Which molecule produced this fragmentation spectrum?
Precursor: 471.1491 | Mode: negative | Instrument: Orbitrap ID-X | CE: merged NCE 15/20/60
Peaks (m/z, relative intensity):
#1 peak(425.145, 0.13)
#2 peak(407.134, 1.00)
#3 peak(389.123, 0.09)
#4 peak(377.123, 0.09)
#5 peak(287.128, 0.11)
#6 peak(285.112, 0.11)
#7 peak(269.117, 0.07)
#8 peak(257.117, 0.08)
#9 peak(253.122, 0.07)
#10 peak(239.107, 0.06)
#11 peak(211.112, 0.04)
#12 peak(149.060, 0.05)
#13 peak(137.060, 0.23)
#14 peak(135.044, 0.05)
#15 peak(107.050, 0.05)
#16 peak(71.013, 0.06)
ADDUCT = [M+HCOO]-
FORMULA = C20H26O10
SMILES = CC1=CC(=O)C(O)C2(C)C1CC1OC(=O)C(O)C3(O)C4(CO)OCC13C2C(O)C4O
NAME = yadanziolide A
